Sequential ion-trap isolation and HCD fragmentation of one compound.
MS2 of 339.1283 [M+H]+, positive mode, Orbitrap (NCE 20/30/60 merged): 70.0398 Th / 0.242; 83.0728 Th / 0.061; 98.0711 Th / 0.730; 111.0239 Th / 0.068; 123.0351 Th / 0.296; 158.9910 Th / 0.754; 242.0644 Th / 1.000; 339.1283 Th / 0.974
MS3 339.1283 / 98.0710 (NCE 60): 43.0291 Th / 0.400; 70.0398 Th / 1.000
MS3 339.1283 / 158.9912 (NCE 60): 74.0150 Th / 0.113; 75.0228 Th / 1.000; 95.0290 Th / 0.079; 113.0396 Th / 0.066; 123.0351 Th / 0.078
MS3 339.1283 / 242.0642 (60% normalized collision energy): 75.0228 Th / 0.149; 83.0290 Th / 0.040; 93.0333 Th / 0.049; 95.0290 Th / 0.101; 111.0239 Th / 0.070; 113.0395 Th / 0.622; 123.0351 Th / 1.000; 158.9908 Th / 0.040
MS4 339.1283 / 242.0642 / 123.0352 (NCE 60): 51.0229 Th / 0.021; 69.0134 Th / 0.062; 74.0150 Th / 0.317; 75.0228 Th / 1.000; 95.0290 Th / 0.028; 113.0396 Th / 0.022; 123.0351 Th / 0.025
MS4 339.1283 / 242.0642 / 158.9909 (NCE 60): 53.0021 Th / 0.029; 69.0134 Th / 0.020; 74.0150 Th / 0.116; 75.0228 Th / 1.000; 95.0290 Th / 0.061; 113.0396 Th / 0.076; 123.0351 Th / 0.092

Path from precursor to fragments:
C15H20FN4O2S+, minus C11H12FNO2S gives C4H8N3+
C15H20FN4O2S+, minus C9H16N4 gives C6H4FO2S+
C15H20FN4O2S+, minus C4H7N3 gives C11H13FNO2S+, minus C8H4F gives C3H9NO2S+
C15H20FN4O2S+, minus C4H7N3 gives C11H13FNO2S+, minus C5H9N gives C6H4FO2S+
1. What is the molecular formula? C15H19FN4O2S
2. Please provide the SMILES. CCn1cnnc1C1CCCCN1S(=O)(=O)c1ccccc1F
3. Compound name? 2-(4-ETHYL-4H-1,2,4-TRIAZOL-3-YL)-1-(2-FLUOROBENZENESULFONYL)PIPERIDINE
